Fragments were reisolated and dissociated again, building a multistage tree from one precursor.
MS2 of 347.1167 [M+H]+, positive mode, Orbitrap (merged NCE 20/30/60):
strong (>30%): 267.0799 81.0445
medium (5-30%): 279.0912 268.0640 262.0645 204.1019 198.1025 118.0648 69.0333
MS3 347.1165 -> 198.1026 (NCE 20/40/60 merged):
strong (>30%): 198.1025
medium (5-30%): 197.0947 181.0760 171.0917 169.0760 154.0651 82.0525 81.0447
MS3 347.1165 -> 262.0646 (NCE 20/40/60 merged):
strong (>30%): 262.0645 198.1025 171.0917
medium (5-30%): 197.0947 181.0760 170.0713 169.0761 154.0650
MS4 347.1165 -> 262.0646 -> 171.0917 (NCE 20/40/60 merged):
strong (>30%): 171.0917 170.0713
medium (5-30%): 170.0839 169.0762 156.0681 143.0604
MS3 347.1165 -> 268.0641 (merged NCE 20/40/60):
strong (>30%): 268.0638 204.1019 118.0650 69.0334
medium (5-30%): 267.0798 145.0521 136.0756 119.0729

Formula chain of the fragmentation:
C16H19N4O3S+ -(C4H7NO)-> C12H12N3O2S+
{"formula": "C16H18N4O3S", "smiles": "c1cc2c(cc1S(=O)(=O)NCc1ccn[nH]1)N(C(=O)C1CC1)CC2"}
